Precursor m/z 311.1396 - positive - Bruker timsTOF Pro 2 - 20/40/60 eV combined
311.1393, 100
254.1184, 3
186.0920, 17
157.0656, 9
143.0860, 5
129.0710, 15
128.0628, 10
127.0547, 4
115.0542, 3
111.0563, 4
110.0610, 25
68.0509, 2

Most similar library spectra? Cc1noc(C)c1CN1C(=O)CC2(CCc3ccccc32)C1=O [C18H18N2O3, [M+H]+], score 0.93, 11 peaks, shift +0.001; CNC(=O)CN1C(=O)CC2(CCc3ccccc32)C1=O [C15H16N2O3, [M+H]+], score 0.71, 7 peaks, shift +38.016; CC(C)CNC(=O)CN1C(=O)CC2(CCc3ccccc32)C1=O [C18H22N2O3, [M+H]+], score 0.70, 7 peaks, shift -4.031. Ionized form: [M+NH4]+. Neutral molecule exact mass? 293.1043. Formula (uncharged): C13H16ClN5O. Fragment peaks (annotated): 254.1184 C11H17ClN5+; 110.0610 C6H8NO+. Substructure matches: amide, piperidine, aryl chloride. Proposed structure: Cc1nc(C2CCCCN2C(=O)c2cc(Cl)c[nH]2)n[nH]1.
